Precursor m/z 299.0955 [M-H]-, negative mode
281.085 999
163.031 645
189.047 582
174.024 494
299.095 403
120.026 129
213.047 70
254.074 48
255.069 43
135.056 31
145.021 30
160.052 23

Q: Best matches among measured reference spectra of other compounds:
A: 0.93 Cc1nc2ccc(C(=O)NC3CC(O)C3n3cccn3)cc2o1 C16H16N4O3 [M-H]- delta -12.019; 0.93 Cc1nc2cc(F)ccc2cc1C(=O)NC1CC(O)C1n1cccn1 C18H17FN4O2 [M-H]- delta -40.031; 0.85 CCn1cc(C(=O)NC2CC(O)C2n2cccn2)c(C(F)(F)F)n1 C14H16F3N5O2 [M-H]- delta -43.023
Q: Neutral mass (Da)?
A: 300.1023
Q: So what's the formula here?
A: C15H13FN4O2
Q: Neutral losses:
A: H2O (water) to 281.085
Q: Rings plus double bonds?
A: 11
Q: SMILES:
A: N#Cc1cc(C(=O)NC2CC(O)C2n2cccn2)ccc1F
Q: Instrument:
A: Bruker timsTOF Pro 2
Q: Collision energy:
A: 20 eV
Q: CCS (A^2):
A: 166.5
